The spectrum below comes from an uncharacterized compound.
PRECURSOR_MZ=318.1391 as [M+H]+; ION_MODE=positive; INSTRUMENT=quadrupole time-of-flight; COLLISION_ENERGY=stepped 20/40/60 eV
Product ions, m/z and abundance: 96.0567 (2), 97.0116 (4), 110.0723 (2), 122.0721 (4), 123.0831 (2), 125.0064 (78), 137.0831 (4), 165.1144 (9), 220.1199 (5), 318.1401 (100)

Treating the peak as [M+H]+ leaves a neutral of 318.1391 - 1.0073 = 317.1318 Da.
With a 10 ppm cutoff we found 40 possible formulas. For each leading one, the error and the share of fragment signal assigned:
C12H20FN5O2S -1.1 ppm, 100%
C9H18F3N5O4 +2.3 ppm, 100%
C15H19N5OS +2.5 ppm, 100%
C13H24N3O2PS -2.7 ppm, 100%
C14H23NO5S +6.7 ppm, 100%
Both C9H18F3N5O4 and C15H19N5OS rationalize the MS/MS pattern to the same extent, and the correct formula is C15H19N5OS (+2.5 ppm, RDBE 9).
Sub-formulas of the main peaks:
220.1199 C10H14N5O+, loss of C5H6S
165.1144 C8H13N4+, loss of C7H7NOS
137.0831 C6H9N4+, loss of C9H11NOS
125.0064 C6H5OS+, loss of C9H15N5
122.0721 C6H8N3+, loss of C9H12N2OS
97.0116 C5H5S+, loss of C10H15N5O
Fragment-to-structure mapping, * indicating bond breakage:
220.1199 *C(=O)N1CC(N2CCn3c(C)nnc3C2)C1
137.0831 *N1CCn2c(C)nnc2C1
125.0064 *C(=O)c1ccc(C)s1
122.0721 *CCn1c(C)nnc1C*
This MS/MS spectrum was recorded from Cc1ccc(C(=O)N2CC(N3CCn4c(C)nnc4C3)C2)s1, which has the formula C15H19N5OS.
